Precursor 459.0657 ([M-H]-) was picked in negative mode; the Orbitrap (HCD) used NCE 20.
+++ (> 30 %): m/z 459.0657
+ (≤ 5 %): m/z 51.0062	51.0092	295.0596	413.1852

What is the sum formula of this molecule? C21H14F6O5. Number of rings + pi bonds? 12. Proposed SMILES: CC(OC(=O)c1ccc(Cc2c(O)c3ccccc3oc2=O)cc1)(C(F)(F)F)C(F)(F)F. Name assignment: Tecarfarin.
